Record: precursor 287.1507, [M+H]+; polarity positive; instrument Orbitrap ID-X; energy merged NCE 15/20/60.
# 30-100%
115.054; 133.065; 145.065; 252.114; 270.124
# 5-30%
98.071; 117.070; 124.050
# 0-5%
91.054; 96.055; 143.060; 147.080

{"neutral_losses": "H3N (ammonia) to 270.124", "formula": "C15H18N4O2", "smiles": "Cn1ccc(NC(=O)C2(N)CCc3c(OC)cccc32)n1"}
